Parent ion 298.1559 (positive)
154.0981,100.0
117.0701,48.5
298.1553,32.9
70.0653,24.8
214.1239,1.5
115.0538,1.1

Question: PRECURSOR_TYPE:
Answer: [M+H]+
Question: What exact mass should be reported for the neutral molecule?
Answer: 297.1477
Question: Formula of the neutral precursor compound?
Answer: C17H19N3O2
Question: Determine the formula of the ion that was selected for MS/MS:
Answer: C17H20N3O2+
Question: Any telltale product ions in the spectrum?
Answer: 70.0653 = pyrrolinium (proline/pyrrolidine immonium)
Question: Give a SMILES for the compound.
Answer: C1Cc2ccccc2C1C(=O)N1CCCC1c1noc(C)n1
Question: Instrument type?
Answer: Bruker timsTOF Pro 2
Question: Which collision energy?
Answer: 20 eV
Question: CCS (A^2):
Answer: 167.5
